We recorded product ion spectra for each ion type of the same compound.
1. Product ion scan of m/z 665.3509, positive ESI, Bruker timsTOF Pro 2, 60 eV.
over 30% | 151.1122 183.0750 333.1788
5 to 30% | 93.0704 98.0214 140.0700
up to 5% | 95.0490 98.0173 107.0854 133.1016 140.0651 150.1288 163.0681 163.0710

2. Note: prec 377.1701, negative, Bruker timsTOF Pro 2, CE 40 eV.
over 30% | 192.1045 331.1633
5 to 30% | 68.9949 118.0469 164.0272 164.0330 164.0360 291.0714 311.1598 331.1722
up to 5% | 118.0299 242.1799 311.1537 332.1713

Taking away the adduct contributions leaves 332.1718 from 665.3509 as [2M+H]+; 332.1719 from 377.1701 as [M+HCOO]-.
1. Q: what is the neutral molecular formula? C16H23F3N2O2
2. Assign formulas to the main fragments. from the [M+HCOO]- precursor, 331.1633 C16H22F3N2O2-; 164.0330 C6H5F3NO-; 118.0469 C5H6F2N-; 68.9949 CF3-
3. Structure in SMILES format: O=C(NC(C1CC1)C(F)(F)F)NC12CC3CC(CC(O)(C3)C1)C2
